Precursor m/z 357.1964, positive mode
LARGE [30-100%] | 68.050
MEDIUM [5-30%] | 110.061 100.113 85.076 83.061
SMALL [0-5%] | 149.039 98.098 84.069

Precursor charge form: [M+H]+. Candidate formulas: C16H28N4O3S (+2.6 ppm), C16H25FN4O4 (+8.8 ppm), C13H30Cl2N6O (+9.3 ppm); 47 CHNOPSFCl formulas within 10 ppm. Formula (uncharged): C16H28N4O3S. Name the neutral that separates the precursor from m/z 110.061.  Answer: C10H21N3O2S. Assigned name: 1-[(3,5-dimethyl-1,2-oxazol-4-yl)methyl]-4-[(3-methylpiperidin-1-yl)sulfonyl]piperazine. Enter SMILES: O=S(=O)(N1CCN(Cc2c(C)noc2C)CC1)N1CCCC(C)C1. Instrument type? Bruker timsTOF Pro 2. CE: 60 eV. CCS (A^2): 184.1.
